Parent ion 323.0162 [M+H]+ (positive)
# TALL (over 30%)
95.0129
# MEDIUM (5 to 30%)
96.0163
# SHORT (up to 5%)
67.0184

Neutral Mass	322.0082
Formula	C13H10N2O4S2
Fragments	95.0129 C5H3O2+
Smiles	CS(=O)(=O)c1ccc2nc(NC(=O)c3ccco3)sc2c1
Instrument	Bruker timsTOF Pro 2
Collision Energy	60 eV
Ccs	173.0
